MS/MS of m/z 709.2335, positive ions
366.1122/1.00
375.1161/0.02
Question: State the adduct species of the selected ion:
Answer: [2M+Na]+
Question: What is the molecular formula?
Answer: C19H18FNO4
Question: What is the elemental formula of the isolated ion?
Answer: C38H36F2N2NaO8+
Question: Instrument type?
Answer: Bruker timsTOF Pro 2
Question: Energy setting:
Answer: stepped 20/40/60 eV
Question: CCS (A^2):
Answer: 252.3
